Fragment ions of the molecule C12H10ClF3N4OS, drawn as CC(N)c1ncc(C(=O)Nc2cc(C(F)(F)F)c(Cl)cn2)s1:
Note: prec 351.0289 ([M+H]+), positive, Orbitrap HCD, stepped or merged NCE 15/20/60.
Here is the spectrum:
```
  Masse 44.049, Int. 3
  Masse 58.995, Int. 27
  Masse 86.006, Int. 5
  Masse 112.021, Int. 72
  Masse 197.993, Int. 3
  Masse 222.988, Int. 13
  Masse 280.976, Int. 3
  Masse 307.987, Int. 2
  Masse 334.002, Int. 100
  Masse 351.028, Int. 9
```
